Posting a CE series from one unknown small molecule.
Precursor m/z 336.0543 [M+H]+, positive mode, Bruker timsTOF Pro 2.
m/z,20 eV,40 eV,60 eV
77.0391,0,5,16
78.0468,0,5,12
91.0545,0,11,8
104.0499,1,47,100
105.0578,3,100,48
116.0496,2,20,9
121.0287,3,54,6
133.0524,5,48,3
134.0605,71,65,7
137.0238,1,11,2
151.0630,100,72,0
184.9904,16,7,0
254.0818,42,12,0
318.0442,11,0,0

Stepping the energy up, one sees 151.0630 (C8H9NO2+) lose its lead to 104.0499 (C7H6N+).
Give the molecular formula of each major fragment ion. 318.0442 C15H12NO5S+, 184.9904 C7H5O4S+, 151.0630 C8H9NO2+, 134.0605 C8H8NO+, 133.0524 C8H7NO+, 121.0287 C7H5O2+, 116.0496 C8H6N+, 105.0578 C7H7N+. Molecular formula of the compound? C15H13NO6S. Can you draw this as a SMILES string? CN(c1ccccc1C(=O)O)S(=O)(=O)c1ccc2c(c1)OCO2.
